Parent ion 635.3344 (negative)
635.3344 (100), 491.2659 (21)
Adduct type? [M-H]-. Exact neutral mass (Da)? 636.3437. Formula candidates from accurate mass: C32H52F4N2O2S2 (+1.6 ppm), C38H40N10 (-3.2 ppm), C35H51F2O6P (+4.0 ppm); 235 CHNOPSFCl formulas within 5 ppm. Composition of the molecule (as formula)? C38H40N10. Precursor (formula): C38H39N10-. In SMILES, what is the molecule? Cc1ccc2nc(CN(CCN(Cc3nc4ccc(C)cc4[nH]3)Cc3nc4ccc(C)cc4[nH]3)Cc3nc4ccc(C)cc4[nH]3)[nH]c2c1. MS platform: Orbitrap ID-X. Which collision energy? NCE 20.
